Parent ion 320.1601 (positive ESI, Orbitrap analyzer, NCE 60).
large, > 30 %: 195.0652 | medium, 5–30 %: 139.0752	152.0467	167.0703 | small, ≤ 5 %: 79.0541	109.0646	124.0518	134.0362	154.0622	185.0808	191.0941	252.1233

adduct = [M+H]+
neutral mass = 319.1532
candidate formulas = C16H21N3O4 (-1.2 ppm), C11H21F4N3O3 (+2.9 ppm), C9H21N9O2S (-3.3 ppm), C9H18FN9O3 (+3.6 ppm); 18 CHNOPSFCl formulas within 5 ppm
formula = C16H21N3O4
precursor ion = C16H22N3O4+
fragments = 195.0652 C10H11O4+, 152.0467 C8H8O3+, 139.0752 C8H11O2+
groups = amide, methoxy, benzene ring, imidazole
smiles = COc1cc(C(=O)NCCCn2ccnc2)cc(OC)c1OC
